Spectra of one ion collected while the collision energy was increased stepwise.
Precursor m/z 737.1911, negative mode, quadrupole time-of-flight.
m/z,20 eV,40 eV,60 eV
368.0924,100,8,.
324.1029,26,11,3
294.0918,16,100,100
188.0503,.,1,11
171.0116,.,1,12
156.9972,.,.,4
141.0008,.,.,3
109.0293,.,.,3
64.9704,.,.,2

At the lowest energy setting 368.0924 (C15H18N3O6S-) is the base peak; at the highest, 294.0918 (C13H16N3O3S-) is.
Q: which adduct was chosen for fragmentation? [2M-H]-
Determine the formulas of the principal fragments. 368.0924 C15H18N3O6S-, 294.0918 C13H16N3O3S-, 171.0116 C7H7O3S-
Deduce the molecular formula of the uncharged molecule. C15H19N3O6S
Any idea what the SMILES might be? COc1cc(S(=O)(=O)NCc2cc(C)nn2C)cc(C(=O)O)c1OC
